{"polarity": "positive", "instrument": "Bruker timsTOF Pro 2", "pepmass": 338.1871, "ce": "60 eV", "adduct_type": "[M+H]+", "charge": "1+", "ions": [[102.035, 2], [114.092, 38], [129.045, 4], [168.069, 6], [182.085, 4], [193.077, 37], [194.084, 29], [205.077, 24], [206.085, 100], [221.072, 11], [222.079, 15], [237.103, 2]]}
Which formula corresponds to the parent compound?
C20H23N3O2
Structure, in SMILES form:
COc1ccc(-n2c(CN3CCOCC3C)nc3ccccc32)cc1
